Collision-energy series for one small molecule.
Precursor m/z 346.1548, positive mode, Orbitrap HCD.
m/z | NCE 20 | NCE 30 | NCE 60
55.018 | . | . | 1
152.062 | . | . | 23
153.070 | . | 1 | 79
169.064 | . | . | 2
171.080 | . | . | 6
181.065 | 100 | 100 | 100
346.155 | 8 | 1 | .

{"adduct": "[M+H]+", "fragments": "181.065 C13H9O+; 153.070 C12H9+; 152.062 C12H8+", "formula": "C21H19N3O2", "smiles": "O=C(c1ccc(-c2ccccc2)cc1)N1CC(c2nc(C3CC3)no2)C1"}
